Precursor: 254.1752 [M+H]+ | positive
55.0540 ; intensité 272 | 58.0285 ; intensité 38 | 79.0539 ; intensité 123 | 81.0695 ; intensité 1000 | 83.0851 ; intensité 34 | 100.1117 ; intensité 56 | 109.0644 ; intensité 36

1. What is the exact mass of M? 253.1678
2. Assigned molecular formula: C14H23NO3
3. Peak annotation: 109.0644 C7H9O+, 100.1117 C6H14N+, 83.0851 C6H11+, 81.0695 C6H9+, 79.0539 C6H7+, 58.0285 C2H4NO+, 55.0540 C4H7+
4. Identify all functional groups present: carboxylic acid; amide; pyrrolidine
5. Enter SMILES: CC1CC(C)N(C(=O)C2CCC(C(=O)O)CC2)C1
6. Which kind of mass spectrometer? Orbitrap ID-X
7. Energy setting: NCE 60%
